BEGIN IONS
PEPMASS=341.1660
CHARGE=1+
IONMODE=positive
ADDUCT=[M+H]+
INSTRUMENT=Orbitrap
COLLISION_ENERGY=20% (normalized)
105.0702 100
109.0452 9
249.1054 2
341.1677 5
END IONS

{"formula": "C20H21FN2O2", "rdbe": "11", "groups": "lactam, ketone, aniline nitrogen, benzene ring, aryl fluoride", "smiles": "Cc1ccc(CN2CC(C(=O)CNc3ccc(F)cc3)CC2=O)cc1"}
